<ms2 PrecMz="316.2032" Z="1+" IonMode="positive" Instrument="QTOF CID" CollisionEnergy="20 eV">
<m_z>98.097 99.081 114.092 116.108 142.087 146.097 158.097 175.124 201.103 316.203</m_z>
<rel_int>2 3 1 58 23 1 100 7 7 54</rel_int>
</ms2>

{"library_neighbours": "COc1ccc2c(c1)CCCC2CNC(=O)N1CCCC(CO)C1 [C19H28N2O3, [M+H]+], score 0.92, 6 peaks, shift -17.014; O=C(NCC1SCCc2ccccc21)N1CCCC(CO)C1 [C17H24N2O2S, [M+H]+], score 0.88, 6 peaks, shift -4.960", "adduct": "[M+H]+", "neutral_mass": "315.1947", "formula": "C18H25N3O2", "smiles": "c1(C)ccc2c(CCNC(=O)N3CCC(C)C3CO)c[nH]c2c1"}
